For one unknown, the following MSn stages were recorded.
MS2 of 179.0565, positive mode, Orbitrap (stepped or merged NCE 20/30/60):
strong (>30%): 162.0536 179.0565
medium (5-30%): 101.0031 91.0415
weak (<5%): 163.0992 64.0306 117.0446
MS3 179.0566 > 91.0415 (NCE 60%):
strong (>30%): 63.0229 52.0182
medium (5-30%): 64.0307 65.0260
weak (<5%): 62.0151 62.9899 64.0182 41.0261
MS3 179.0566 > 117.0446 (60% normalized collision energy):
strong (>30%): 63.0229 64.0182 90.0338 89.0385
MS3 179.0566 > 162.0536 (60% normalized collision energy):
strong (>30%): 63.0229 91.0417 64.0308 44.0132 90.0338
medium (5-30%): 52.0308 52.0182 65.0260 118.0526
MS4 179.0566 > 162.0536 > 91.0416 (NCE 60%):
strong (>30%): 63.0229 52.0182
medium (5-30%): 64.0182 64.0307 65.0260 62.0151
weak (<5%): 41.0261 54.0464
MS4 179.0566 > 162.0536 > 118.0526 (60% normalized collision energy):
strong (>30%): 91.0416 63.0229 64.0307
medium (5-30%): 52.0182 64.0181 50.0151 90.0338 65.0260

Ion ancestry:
C7H7N4O2+ -(HO)-> C7H6N4O+ -(N2O)-> C7H6N2+
Which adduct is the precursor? [M+H]+. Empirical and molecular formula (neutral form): C7H6N4O2. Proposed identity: Tirapazamine. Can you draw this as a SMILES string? Nc1n[n+]([O-])c2ccccc2[n+]1[O-].
